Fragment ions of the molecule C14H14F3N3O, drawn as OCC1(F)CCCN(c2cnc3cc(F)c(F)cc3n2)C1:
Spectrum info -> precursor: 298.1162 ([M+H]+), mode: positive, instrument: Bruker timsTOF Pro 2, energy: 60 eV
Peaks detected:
138.015	16
139.023	6
165.026	100	C8H3F2N2+
167.041	19	C8H5F2N2+
193.058	13
204.050	6
205.055	9	C11H7F2N2+
206.053	7
218.055	12
219.062	17
220.069	21
232.069	6
